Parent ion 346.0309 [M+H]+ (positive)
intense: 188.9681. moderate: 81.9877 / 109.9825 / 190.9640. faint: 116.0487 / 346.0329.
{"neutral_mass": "345.0242", "formula": "C15H11N3O3S2", "smiles": "CS(=O)(=O)c1cc(-c2nc(-c3cccc4[nH]ccc34)no2)cs1", "instrument": "Bruker timsTOF Pro 2", "collision_energy": "stepped 20/40/60 eV", "ccs": "178.8"}
